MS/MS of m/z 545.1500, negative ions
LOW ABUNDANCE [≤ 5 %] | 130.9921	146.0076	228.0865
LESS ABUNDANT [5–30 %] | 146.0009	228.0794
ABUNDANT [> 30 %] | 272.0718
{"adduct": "[2M-H]-", "formula": "C10H15N3O4S", "smiles": "CCC1(C(=O)O)CCN(S(=O)(=O)c2cnc[nH]2)C1", "name": "3-ethyl-1-(1H-imidazole-4-sulfonyl)pyrrolidine-3-carboxylic acid", "instrument": "Bruker timsTOF Pro 2", "collision_energy": "20/40/60 eV combined", "ccs": "214.8"}
